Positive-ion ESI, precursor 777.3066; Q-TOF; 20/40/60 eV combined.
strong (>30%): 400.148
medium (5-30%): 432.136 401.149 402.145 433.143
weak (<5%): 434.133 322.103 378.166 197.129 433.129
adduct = [2M+Na]+
neutral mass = 377.1573
formula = C19H24FN3O2S
precursor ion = C38H48F2N6NaO4S2+
